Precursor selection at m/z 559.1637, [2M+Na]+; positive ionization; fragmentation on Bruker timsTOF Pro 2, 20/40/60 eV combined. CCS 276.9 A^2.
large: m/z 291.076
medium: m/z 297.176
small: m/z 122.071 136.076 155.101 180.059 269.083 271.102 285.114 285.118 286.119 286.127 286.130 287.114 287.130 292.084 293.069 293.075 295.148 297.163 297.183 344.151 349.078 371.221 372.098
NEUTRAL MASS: 268.0882
FORMULA: C12H16N2O3S
FRAGMENTS: 136.076 C8H10NO+
RDBE: 6
SMILES: CN(C)C(=O)c1ccc(N2CCCS2(=O)=O)cc1
